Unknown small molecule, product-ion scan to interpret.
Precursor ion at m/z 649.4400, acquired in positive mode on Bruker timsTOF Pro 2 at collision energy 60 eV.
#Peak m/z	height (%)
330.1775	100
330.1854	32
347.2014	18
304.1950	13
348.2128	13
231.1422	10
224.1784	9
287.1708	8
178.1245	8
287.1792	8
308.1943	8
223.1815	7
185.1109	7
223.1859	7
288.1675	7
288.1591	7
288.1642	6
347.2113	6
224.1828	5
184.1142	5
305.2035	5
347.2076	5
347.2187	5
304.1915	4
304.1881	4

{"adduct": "[2M+H]+", "formula": "C16H28N4O3", "smiles": "NC(=O)NC(=O)CCN1CCN(C(=O)CC2CCCCC2)CC1", "name": "{3-[4-(2-cyclohexylacetyl)piperazin-1-yl]propanoyl}urea"}
